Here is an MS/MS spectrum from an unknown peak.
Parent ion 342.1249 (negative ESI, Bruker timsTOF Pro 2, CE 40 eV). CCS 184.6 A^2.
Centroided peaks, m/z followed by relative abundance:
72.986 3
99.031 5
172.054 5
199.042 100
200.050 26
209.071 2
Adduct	[M-H]-
Formula	C13H21N5O4S
Smiles	O=c1[nH]nc(SC(C(=O)NC(N)=O)C(C)C)n1CC1CCCO1
Name	[3-methyl-2-({5-oxo-4-[(oxolan-2-yl)methyl]-4,5-dihydro-1H-1,2,4-triazol-3-yl}sulfanyl)butanoyl]urea
